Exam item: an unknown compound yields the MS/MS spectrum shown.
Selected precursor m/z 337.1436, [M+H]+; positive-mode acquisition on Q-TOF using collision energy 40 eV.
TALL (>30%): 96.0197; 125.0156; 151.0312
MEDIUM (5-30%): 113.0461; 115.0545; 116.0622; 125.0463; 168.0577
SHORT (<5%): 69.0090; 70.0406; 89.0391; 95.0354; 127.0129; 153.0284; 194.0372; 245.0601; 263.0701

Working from [M+H]+: M = 337.1436 - 1.0073 = 336.1363 Da.
Elemental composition C16H21ClN4O2 (+3.0 ppm, RDBE 8), picked from 64 formulas within 10 ppm.
Main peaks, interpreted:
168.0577 C9H11ClN+, loss of C7H11N3O2
151.0312 C9H8Cl+, loss of C7H14N4O2
125.0463 C4H5N4O+, loss of C12H17ClO
125.0156 C7H6Cl+, loss of C9H16N4O2; chlorobenzyl
116.0622 C9H8+, loss of C7H14ClN4O2
115.0545 C9H7+, loss of C7H15ClN4O2
96.0197 C3H2N3O+, loss of C13H20ClNO
Possible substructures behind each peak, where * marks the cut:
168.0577 *CC(CN*)c1ccccc1Cl
151.0312 *CC(C*)c1ccccc1Cl
125.0463 *CNC(=O)c1ncn(*)n1
125.0156 *C(*)c1ccccc1Cl
With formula C16H21ClN4O2, the structure that explains the spectrum is CC(C)(C)n1cnc(C(=O)NCC(CO)c2ccccc2Cl)n1.
